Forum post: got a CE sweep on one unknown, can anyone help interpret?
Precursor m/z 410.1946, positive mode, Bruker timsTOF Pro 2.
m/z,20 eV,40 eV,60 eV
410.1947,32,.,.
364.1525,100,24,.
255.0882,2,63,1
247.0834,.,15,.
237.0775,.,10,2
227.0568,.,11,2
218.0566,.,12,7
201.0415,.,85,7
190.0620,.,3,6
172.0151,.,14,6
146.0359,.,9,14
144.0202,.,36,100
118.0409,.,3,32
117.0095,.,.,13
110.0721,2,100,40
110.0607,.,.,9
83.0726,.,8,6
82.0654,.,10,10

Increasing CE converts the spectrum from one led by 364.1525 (C18H18N7O2+) to one led by 144.0202 (C7H2N3O+).
Question: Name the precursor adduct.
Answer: [M+H]+
Question: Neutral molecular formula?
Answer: C20H23N7O3
Question: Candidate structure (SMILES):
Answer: CCOC(=O)c1cnn2c(C(=O)N3CCC(N(C)c4cccnn4)CC3)ccnc12
